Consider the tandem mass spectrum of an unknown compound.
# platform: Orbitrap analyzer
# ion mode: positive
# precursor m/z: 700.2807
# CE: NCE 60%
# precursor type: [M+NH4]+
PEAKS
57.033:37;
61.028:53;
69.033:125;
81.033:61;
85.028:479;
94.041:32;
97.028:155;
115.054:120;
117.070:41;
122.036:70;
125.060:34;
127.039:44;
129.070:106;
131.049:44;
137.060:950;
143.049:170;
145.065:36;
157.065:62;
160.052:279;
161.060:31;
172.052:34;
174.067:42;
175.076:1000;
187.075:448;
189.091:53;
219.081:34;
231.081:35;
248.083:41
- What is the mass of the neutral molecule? 682.2473
- Fragment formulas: 187.075 C12H11O2+, 175.076 C11H11O2+, 160.052 C10H8O2+, 137.060 C8H9O2+, 85.028 C4H5O2+
- MolecularFormula: C32H42O16
- Anyone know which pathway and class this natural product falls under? Shikimates and Phenylpropanoids / Lignans
- Which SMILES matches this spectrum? COc1cc(C2OCC3C(c4ccc(OC5OC(CO)C(O)C(O)C5O)c(OC)c4)OCC23)ccc1OC1OC(CO)C(O)C(O)C1O
- Identify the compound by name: Pinoresinol diglucoside
- Has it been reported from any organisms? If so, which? Eucommia ulmoides, Sedum sarmentosum, Eleutherococcus senticosus
